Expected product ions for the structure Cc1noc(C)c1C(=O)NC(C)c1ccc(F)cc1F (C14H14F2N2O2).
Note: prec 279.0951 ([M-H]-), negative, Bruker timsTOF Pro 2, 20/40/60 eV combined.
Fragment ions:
[73.008, 6] C6H-
[77.040, 6]
[80.015, 3]
[82.030, 19] C4H4NO-
[93.015, 37] C6H2F-
[94.031, 3]
[96.046, 11] C5H6NO-
[106.017, 22] C5H2N2O-
[113.021, 15] C6H3F2-
[121.041, 100] C6H5N2O-
[131.024, 7] C7H3N2O-
[135.026, 8]
[162.036, 34] C9H5FNO-
[174.072, 8]
[176.053, 12]
[190.068, 12]
[218.063, 18]
[221.082, 22]
[259.089, 27] C14H12FN2O2-
[279.094, 5] C14H13F2N2O2-
CCS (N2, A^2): 172.2
